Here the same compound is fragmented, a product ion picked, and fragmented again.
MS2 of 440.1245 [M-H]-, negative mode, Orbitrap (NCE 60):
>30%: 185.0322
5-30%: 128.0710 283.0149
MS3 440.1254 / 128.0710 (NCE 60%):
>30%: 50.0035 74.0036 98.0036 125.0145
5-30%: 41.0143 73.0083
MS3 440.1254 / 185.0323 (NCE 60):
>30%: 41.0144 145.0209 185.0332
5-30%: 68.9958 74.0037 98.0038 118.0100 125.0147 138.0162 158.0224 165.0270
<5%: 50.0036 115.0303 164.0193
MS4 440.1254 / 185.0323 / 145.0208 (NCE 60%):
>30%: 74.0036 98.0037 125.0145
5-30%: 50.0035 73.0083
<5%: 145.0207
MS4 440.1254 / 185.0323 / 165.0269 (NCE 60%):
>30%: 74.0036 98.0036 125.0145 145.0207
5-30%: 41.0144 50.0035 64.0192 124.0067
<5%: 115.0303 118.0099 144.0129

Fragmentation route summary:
C20H21F3N3O3S-, minus C14H11F3N2OS gives C6H10NO2-
FORMULA: C20H22F3N3O3S
SMILES: CCOC(=O)C1CCN(C(=O)Cc2csc(Nc3cccc(C(F)(F)F)c3)n2)CC1
